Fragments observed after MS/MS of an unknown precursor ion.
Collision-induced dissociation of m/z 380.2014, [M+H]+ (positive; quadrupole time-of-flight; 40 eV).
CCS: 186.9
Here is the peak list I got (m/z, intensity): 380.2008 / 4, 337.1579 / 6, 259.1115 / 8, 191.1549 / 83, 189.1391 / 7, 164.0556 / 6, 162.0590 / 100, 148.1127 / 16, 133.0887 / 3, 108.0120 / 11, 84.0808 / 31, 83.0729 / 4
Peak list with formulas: 191.1549 C12H19N2+; 162.0590 C6H12NO2S+; 148.1127 C10H14N+; 108.0120 C2H6NO2S+; 84.0808 C5H10N+
Precursor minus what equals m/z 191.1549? C7H11NO3S
Elemental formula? C19H29N3O3S
How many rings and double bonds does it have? 7
What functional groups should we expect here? amide; aniline nitrogen; sulfonamide; benzene ring; piperidine; piperazine
Structure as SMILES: Cc1cccc(N2CCN(C(=O)C3CCCN(S(C)(=O)=O)C3)CC2)c1C
